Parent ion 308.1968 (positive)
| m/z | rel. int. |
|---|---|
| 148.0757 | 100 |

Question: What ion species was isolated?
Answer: [M+H]+
Question: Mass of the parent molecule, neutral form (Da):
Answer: 307.1896
Question: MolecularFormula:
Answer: C16H25N3O3
Question: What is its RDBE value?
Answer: 6
Question: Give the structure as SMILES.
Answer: CN(C)c1ccc(C(=O)NCCCCCCC(=O)NO)cc1
Question: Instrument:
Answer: Orbitrap ID-X
Question: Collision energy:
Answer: NCE 20%
